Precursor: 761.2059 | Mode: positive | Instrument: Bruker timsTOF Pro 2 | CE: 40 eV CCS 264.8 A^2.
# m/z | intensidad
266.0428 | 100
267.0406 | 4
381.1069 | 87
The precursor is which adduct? [2M+H]+
Q: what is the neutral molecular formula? C18H15F3N2O4
Which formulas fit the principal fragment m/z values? 267.0406 C14H7N2O4+
Detected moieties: carboxylic acid, amide, benzene ring, pyridine, pyrrolidine, trifluoromethyl
Identity: (2R)-1-(4-{[5-(trifluoromethyl)pyridin-2-yl]oxy}benzoyl)pyrrolidine-2-carboxylic acid
Suggested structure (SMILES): O=C(O)C1CCCN1C(=O)c1ccc(Oc2ccc(C(F)(F)F)cn2)cc1
